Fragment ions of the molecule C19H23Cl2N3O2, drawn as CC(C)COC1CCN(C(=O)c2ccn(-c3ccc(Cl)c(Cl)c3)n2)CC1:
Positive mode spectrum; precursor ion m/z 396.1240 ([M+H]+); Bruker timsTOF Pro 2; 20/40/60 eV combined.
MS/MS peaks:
MZ = 396.1247, 322.0521, 268.0050, 238.9787, 176.0145
Rel. Int. = 22, 25, 5, 100, 22
ann = C19H24Cl2N3O2+, C15H14Cl2N3O+, C11H8Cl2N3O+, C10H5Cl2N2O+, -
CCS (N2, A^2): 202.0
